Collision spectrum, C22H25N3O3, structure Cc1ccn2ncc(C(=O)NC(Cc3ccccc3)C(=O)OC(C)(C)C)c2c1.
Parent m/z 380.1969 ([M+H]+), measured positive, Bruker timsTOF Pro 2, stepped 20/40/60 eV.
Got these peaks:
strong (>30%): 159.0559 [C9H7N2O+]
medium (5-30%): 131.0607 [C8H7N2+] 324.1346 [C18H18N3O3+]
weak (<5%): 104.0500 120.0811 [C8H10N+] 133.0773 [C8H9N2+] 380.1964 [C22H26N3O3+]
CCS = 283.3
